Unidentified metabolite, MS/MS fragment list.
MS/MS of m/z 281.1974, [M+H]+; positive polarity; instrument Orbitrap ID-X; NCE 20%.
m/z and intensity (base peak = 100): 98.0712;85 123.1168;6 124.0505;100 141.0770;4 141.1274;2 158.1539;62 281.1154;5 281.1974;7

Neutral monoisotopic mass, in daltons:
280.1899
Can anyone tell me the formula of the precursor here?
C14H25N4O2+
Peak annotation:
158.1539 C9H20NO+, 124.0505 C5H6N3O+, 98.0712 C4H8N3+
m/z 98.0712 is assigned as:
C4H8N3+
To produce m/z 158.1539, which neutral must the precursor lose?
C5H5N3O
What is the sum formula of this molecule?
C14H24N4O2
What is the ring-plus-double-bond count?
5
Key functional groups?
alcohol; urea; pyrazole
In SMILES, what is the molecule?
Cn1nccc1NC(=O)NC(C)(CO)C1CCCCC1
